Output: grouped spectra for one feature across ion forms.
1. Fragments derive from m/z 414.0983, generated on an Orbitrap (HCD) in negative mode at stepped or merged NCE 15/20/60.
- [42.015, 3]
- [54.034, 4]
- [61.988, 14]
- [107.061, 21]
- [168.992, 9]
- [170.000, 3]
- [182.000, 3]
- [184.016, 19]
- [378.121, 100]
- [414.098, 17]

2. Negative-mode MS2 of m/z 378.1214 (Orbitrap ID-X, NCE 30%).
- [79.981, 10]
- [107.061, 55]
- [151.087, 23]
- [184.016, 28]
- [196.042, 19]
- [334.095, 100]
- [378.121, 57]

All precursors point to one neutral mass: 379.1289 from 414.0983 as [M+Cl]-; 379.1287 from 378.1214 as [M-H]-.
- Best-fit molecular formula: C18H22ClN3O4
- Main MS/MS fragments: from the [M-H]- precursor, 334.095 C16H17ClN3O3-, 151.087 C8H11N2O-, 107.061 C6H7N2-
- Propose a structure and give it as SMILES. COc1cc(CNC(=O)c2n[nH]c3c2CC(C)OC3C)cc(Cl)c1OC
